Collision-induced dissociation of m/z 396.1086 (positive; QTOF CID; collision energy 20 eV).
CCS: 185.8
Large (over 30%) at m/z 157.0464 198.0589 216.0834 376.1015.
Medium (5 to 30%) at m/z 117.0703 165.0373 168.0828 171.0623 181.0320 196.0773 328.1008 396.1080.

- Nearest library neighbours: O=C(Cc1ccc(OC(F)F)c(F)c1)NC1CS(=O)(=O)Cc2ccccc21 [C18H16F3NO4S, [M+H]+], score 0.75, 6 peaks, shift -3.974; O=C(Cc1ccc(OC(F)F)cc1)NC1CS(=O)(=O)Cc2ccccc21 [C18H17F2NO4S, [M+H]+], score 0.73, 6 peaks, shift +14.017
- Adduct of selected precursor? [M+H]+
- Monoisotopic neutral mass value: 395.1003
- Candidate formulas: C13H23FN5O2PS2 (-0.4 ppm), C10H22FN3O10S (+0.8 ppm), C19H19F2NO4S (+2.6 ppm), C16H21ClF3N3OS (-8.3 ppm); 165 CHNOPSFCl formulas within 10 ppm
- MolecularFormula: C19H19F2NO4S
- Any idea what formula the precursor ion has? C19H20F2NO4S+
- Main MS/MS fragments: 376.1015 C19H19FNO4S+; 216.0834 C10H12F2NO2+; 157.0464 C8H7F2O+
- Losses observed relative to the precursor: FH (hydrogen fluoride) to 376.1015
- Which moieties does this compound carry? amide, sulfone, benzene ring
- Can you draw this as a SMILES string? O=C(CCc1ccc(OC(F)F)cc1)NC1CS(=O)(=O)Cc2ccccc21
